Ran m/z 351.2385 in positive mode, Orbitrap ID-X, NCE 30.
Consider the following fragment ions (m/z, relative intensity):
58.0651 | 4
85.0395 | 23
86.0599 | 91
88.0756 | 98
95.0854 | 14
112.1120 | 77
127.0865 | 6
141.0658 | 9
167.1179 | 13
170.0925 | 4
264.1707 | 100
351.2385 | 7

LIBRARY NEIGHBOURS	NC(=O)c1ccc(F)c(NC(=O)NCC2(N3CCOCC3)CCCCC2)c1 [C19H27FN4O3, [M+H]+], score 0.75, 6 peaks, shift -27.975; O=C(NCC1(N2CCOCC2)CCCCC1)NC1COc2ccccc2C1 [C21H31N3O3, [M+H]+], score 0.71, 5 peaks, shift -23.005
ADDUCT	[M+H]+
NEUTRAL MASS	350.2318
CANDIDATE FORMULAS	C18H30N4O3 (-1.6 ppm), C17H34O7 (+2.2 ppm), C11H27FN10O2 (+2.8 ppm); 10 CHNOPSFCl formulas within 5 ppm
FORMULA	C18H30N4O3
FRAGMENTS	264.1707 C14H22N3O2+; 112.1120 C7H14N+; 95.0854 C7H11+; 88.0756 C4H10NO+; 86.0599 C4H8NO+
NEUTRAL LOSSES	C4H9NO (morpholine) to 264.1707
SMILES	CCc1onc(C)c1NC(=O)NCC1(N2CCOCC2)CCCCC1
